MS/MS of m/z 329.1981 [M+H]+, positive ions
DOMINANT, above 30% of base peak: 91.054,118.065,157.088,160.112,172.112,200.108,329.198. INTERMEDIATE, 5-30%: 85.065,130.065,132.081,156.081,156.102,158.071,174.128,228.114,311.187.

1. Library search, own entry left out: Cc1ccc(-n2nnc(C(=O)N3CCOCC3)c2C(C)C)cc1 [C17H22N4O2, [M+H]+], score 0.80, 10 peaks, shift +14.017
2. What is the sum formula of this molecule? C18H24N4O2
3. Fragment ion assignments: 311.187 C18H23N4O+; 228.114 C13H14N3O+; 158.071 C9H8N3+; 91.054 C7H7+; 85.065 C5H9O+
4. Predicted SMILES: Cc1ccc(-n2nnc(C(=O)NCC3CCCO3)c2C(C)C)cc1
5. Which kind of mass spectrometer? Bruker timsTOF Pro 2
6. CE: 20/40/60 eV combined
7. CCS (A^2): 185.2
